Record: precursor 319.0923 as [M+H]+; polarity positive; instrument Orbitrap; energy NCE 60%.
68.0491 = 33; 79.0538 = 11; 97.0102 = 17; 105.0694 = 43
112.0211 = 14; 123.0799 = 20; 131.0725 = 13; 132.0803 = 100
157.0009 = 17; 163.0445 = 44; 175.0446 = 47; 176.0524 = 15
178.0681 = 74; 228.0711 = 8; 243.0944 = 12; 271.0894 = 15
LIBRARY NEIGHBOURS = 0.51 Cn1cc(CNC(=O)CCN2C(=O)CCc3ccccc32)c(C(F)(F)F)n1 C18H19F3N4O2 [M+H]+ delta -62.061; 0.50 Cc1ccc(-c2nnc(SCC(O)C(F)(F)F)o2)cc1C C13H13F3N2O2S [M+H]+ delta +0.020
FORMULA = C16H18N2OS2
FRAGMENTS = 271.0894 C15H15N2OS+; 243.0944 C14H15N2S+; 228.0711 C13H12N2S+; 105.0694 C8H9+
NEUTRAL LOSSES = CH4S (methanethiol) to 271.0894
SMILES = CSc1nc2c(c(=O)n1-c1cc(C)cc(C)c1)SC(C)C2
